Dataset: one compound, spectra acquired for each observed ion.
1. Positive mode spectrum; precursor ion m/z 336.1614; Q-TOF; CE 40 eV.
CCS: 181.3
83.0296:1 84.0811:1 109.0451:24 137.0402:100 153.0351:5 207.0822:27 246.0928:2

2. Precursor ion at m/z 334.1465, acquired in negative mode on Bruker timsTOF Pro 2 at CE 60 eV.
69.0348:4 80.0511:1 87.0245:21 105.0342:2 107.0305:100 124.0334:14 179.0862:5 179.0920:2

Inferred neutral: 335.1541 from 336.1614 as [M+H]+, 335.1538 from 334.1465 as [M-H]-
formula: C18H22FNO4
fragments: from the [M+H]+ precursor, 207.0822 C12H12FO2+; 153.0351 C8H6FO2+; 137.0402 C8H6FO+; 109.0451 C7H6F+
name: 1-{3-[(cyclopropylmethoxy)methyl]-4-fluorobenzoyl}piperidine-3-carboxylic acid
smiles: O=C(O)C1CCCN(C(=O)c2ccc(F)c(COCC3CC3)c2)C1
